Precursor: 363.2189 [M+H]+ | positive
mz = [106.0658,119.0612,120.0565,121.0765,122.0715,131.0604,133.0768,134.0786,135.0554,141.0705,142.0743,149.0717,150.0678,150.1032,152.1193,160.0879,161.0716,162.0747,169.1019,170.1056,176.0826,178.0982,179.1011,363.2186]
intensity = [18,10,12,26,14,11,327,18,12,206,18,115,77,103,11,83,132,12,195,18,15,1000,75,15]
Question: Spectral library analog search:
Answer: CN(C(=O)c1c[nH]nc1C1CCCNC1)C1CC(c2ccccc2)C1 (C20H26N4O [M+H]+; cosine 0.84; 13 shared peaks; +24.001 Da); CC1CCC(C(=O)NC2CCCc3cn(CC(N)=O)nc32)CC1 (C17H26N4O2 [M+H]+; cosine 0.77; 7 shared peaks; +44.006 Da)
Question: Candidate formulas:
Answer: C22H26N4O (+2.7 ppm), C9H28F2N10OS (-5.5 ppm), C11H28F2N6O5 (+7.5 ppm); 36 CHNOPSFCl formulas within 10 ppm
Question: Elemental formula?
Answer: C22H26N4O
Question: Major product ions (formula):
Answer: 178.0982 C9H12N3O+; 169.1019 C13H13+; 161.0716 C9H9N2O+; 160.0879 C9H10N3+; 150.1032 C8H12N3+; 149.0717 C8H9N2O+; 141.0705 C11H9+; 133.0768 C8H9N2+
Question: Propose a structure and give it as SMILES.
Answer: CC(Cc1ccc2ccccc2c1)NC(=O)c1c[nH]nc1C1CCCNC1
Question: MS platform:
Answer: Bruker timsTOF Pro 2
Question: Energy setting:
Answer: 40 eV
Question: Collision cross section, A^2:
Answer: 182.7
